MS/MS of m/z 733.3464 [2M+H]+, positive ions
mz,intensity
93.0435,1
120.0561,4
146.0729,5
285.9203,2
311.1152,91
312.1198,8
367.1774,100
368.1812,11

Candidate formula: C20H22N4O3
Rings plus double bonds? 12
Best-matching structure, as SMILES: n12ccccc1nnc2C(C)NC(=O)c1cccc(C(=O)OC(C)(C)C)c1
MS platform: Bruker timsTOF Pro 2
Which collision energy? 40 eV
CCS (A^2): 265.0
